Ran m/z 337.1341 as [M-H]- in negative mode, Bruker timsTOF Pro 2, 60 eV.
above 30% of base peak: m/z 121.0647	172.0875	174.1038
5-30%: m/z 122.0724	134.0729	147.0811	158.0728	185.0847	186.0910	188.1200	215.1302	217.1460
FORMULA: C15H22N4O3S
SMILES: O=S(=O)(C1COC1)N1CC(c2nc(C3CC3)n[nH]2)C(C2CC2)C1
